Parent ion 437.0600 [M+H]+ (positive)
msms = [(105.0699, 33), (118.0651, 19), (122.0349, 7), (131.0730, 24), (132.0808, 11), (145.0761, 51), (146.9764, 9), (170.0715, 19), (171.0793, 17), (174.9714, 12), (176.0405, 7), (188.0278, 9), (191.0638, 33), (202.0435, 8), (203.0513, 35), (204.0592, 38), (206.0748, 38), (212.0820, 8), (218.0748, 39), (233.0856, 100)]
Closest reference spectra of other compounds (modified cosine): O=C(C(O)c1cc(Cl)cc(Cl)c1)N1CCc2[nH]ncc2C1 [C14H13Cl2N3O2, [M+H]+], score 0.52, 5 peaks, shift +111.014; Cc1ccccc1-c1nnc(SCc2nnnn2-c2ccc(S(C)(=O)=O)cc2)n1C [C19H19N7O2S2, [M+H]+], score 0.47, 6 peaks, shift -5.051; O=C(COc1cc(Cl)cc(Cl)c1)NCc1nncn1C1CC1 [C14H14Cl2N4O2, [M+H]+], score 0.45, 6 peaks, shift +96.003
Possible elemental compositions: C19H18Cl2N4O2S (-0.1 ppm), C12H9ClF4N10O2 (-1.7 ppm), C10H13F4N6O7P (+1.8 ppm), C13H13F5N2O9 (-3.2 ppm); 185 CHNOPSFCl formulas within 5 ppm
Best-fit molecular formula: C19H18Cl2N4O2S
Assign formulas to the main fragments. 233.0856 C11H13N4S+, 218.0748 C11H12N3S+, 206.0748 C10H12N3S+
Deduced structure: c1cc(OCC(=O)NCc2nnc(SC)n2-c2cccc(C)c2)c(Cl)cc1Cl
Instrument: Orbitrap ID-X
Energy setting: NCE 60
